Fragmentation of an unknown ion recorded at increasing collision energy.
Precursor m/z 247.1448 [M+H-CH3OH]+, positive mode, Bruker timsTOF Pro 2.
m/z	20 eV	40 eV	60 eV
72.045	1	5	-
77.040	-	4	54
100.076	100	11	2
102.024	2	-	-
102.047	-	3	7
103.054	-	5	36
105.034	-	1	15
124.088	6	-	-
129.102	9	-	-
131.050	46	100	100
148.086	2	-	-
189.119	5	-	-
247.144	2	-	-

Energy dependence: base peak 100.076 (C5H10NO+) at low CE -> 131.050 (C9H7O+) at high CE.
Question: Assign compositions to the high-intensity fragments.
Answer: 131.050 C9H7O+; 105.034 C7H5O+; 103.054 C8H7+; 100.076 C5H10NO+; 77.040 C6H5+
Question: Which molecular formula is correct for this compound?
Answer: C15H22N2O3
Question: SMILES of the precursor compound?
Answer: CCc1ccc(C2COCCN2C(=O)NC2CCC2)o1
